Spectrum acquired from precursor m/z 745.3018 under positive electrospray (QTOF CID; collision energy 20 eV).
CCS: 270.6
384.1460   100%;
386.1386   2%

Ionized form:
[2M+Na]+
Monoisotopic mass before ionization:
361.1557
Neutral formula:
C19H24ClN3O2
